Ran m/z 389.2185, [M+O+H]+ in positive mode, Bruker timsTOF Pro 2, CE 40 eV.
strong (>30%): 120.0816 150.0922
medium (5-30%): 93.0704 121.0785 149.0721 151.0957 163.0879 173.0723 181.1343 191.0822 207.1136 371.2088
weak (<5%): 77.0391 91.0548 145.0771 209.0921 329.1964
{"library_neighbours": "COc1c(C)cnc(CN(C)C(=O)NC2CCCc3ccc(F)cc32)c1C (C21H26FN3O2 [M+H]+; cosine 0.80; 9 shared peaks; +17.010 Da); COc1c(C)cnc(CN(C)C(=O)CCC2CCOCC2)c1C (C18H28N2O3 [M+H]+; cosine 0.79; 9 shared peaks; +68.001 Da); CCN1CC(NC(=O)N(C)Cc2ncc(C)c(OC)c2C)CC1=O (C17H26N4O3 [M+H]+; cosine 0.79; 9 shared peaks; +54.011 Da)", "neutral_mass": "372.2161", "formula": "C20H28N4O3", "precursor_ion": "C20H29N4O4+", "fragments": "207.1136 C11H15N2O2+; 191.0822 C10H11N2O2+; 181.1343 C10H17N2O+; 163.0879 C9H11N2O+; 150.0922 C9H12NO+; 149.0721 C8H9N2O+; 121.0785 C7H9N2+; 120.0816 C8H10N+", "smiles": "COc1c(C)cnc(CN(C)C(=O)c2c3c(nn2C)C(C)OC(C)C3)c1C"}
